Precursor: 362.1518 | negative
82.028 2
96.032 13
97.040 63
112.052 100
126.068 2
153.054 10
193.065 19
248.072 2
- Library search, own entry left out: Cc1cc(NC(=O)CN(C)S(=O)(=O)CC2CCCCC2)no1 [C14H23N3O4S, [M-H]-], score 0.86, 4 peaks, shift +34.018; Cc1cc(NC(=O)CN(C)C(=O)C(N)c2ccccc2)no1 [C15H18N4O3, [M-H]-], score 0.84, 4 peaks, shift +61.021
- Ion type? [M-H]-
- Which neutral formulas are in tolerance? C14H26F4NO3P (+1.2 ppm), C21H21N3O3 (+2.2 ppm), C11H22FN9O2S (-2.9 ppm), C16H30ClN3S2 (+5.8 ppm), C17H27ClFNO4 (-6.0 ppm); 69 CHNOPSFCl formulas within 10 ppm
- Which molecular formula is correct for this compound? C21H21N3O3
- Annotate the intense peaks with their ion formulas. 193.065 C14H9O-, 97.040 C4H5N2O-, 96.032 C4H4N2O-
- What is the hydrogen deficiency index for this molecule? 13
- Which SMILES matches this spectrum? Cc1cc(NC(=O)CN(C)C(=O)Cc2ccc(-c3ccccc3)cc2)no1
- Name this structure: 2-(2-{[1,1'-biphenyl]-4-yl}-N-methylacetamido)-N-(5-methyl-1,2-oxazol-3-yl)acetamide
- Instrument: Bruker timsTOF Pro 2
- Which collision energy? 60 eV
- Collision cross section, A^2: 197.7
